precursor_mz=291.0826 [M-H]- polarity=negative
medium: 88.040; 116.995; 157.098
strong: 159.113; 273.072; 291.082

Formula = C10H16N2O8
Class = Tetracarboxylic acids and derivatives
Np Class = Amino acids and Peptides; Small peptides
Name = EDTA
Smiles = O=C(O)CN(CCN(CC(=O)O)CC(=O)O)CC(=O)O
Reported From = Perilla frutescens, Microcystis aeruginosa
Instrument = Orbitrap ID-X
Collision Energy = NCE 20/30/60 merged
